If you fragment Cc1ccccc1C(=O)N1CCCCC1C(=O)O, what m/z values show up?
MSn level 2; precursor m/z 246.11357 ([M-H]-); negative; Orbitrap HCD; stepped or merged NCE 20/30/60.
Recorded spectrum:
246.11297   100
232.09798   2
202.12315   31
200.10755   21
198.09189   2
186.09178   10
110.06073   11
91.05486   11
